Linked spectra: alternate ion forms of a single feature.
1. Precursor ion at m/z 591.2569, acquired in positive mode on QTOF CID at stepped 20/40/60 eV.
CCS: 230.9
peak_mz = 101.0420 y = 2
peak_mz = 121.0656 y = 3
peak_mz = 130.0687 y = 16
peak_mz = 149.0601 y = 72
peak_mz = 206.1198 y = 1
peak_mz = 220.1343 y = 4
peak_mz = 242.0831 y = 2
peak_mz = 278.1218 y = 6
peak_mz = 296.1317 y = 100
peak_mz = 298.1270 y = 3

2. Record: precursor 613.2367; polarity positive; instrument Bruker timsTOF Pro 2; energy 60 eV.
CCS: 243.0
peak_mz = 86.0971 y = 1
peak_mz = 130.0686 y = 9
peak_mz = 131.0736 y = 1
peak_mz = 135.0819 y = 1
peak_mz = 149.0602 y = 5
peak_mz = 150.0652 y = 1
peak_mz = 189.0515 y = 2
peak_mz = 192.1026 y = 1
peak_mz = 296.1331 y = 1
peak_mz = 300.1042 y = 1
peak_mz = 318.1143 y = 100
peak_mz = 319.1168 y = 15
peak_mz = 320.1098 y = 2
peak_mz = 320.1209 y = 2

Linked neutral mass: 295.1248 from 591.2569 as [2M+H]+; 295.1237 from 613.2367 as [2M+Na]+
- What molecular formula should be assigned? C15H21NO3S
- Which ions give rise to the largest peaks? from the [2M+H]+ precursor, 296.1317 C15H22NO3S+, 278.1218 C15H20NO2S+, 220.1343 C13H18NO2+, 149.0601 C9H9O2+, 130.0687 C6H12NS+
- Resolved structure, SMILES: CCOc1cccc(C(=O)N2CCC(C)S(=O)CC2)c1
